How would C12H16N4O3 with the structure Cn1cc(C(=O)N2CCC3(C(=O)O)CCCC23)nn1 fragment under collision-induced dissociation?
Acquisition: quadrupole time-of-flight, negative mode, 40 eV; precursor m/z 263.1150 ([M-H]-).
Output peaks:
|m/z|abundance [%]|label|
|-----|-----|-----|
|82.0321|4||
|82.0416|20|C3H4N3-|
|95.0246|8|C4H3N2O-|
|96.0328|3||
|97.0413|11||
|108.0823|6|C7H10N-|
|152.0717|8|C8H10NO2-|
|154.0873|100|C8H12NO2-|
|191.1177|3||
Ion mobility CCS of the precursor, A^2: 163.1
